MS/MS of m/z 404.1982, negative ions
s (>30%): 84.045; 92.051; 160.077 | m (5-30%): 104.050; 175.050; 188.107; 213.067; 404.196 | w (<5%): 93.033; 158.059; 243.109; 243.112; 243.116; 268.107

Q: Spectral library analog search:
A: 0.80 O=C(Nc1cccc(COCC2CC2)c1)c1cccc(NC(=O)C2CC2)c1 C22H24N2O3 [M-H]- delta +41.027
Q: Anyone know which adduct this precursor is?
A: [M-H]-
Q: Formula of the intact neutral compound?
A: C24H27N3O3
Q: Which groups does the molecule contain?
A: amide; benzene ring; piperidine
Q: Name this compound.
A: 3-cyclopropaneamido-N-{[3-(piperidine-1-carbonyl)phenyl]methyl}benzamide
Q: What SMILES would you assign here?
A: O=C(NCc1cccc(C(=O)N2CCCCC2)c1)c1cccc(NC(=O)C2CC2)c1
Q: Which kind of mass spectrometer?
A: Bruker timsTOF Pro 2
Q: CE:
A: 60 eV
Q: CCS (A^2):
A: 200.2
